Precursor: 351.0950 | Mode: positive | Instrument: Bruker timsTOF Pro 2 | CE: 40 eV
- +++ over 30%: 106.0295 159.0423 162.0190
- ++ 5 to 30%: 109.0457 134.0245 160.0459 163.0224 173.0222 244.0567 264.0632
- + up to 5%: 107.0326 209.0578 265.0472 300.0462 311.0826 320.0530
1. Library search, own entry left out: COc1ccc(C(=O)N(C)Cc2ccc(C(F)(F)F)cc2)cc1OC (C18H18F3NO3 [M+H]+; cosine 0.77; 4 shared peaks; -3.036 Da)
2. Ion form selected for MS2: [M+H]+
3. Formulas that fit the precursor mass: C17H13F3N2O3 (-0.3 ppm), C14H14F4N2O4 (-3.6 ppm), C15H12F6N2O (+6.7 ppm); 118 CHNOPSFCl formulas within 10 ppm
4. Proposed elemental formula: C17H13F3N2O3
5. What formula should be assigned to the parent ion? C17H14F3N2O3+
6. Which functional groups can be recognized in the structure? amide, benzene ring, furan, trifluoromethyl
7. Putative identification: 5-(furan-2-yl)-N-methyl-N-{[3-(trifluoromethyl)phenyl]methyl}-1,3-oxazole-4-carboxamide
8. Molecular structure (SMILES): CN(Cc1cccc(C(F)(F)F)c1)C(=O)c1ncoc1-c1ccco1
